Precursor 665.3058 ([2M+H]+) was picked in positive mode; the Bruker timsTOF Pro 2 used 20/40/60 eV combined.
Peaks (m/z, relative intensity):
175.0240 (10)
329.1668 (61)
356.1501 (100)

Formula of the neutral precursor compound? C16H20N4O4
